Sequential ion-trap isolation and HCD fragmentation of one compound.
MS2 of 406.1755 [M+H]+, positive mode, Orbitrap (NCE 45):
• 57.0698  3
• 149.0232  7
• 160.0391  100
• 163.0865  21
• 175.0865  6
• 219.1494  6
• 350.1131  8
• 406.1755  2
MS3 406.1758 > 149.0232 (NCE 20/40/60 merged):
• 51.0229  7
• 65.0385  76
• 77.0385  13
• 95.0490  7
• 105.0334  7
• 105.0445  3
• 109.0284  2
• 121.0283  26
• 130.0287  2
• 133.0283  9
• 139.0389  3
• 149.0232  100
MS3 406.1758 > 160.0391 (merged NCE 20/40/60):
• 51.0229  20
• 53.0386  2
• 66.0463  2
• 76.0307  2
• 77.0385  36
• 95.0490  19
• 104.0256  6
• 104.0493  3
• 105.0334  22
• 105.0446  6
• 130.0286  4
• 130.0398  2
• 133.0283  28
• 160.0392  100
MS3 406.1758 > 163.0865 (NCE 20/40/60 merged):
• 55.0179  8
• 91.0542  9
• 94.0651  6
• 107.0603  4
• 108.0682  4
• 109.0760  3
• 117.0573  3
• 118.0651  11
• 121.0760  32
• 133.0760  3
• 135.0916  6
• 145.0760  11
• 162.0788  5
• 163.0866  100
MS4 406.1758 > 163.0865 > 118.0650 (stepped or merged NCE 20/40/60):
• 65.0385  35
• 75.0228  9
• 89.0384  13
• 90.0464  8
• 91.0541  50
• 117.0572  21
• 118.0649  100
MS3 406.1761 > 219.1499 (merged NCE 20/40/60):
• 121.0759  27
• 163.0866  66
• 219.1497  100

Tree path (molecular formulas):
C23H24N3O4+ -(C14H18N2O2)-> C9H6NO2+
C23H24N3O4+ -(C14H13NO3)-> C9H11N2O+ -(CH3NO)-> C8H8N+
C23H24N3O4+ -(C10H5NO3)-> C13H19N2O+
formula	C23H23N3O4
smiles	CC(C)CN1C(=O)CCc2cc(NC(=O)CN3C(=O)c4ccccc4C3=O)ccc21
